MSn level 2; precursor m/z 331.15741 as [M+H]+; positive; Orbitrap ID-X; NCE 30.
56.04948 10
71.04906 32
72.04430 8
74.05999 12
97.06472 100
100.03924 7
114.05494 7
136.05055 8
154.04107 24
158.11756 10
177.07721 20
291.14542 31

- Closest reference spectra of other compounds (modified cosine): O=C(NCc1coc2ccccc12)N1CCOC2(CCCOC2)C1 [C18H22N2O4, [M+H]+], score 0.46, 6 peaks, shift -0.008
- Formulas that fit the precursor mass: C14H20F2N4O3 (-0.6 ppm), C17H19FN4O2 (+2.8 ppm), C17H22N4OS (-3.9 ppm), C14H23ClF4N2 (+4.7 ppm); 26 CHNOPSFCl formulas within 5 ppm
- Deduce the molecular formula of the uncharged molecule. C14H20F2N4O3
- Molecular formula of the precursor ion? C14H21F2N4O3+
- What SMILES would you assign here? Cn1ncc(NC(=O)N2CCOC(C3CCCO3)C2)c1C(F)F
